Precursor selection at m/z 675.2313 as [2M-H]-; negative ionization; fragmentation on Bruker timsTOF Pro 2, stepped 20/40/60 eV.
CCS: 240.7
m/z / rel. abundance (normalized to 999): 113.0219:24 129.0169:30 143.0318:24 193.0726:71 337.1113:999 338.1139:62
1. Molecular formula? C15H16F2N4O3
2. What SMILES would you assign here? COc1c(F)ccc(F)c1C(=O)NCC1CCOC1c1ncn[nH]1
3. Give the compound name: 3,6-difluoro-2-methoxy-N-{[(2S,3S)-2-(1H-1,2,4-triazol-5-yl)oxolan-3-yl]methyl}benzamide
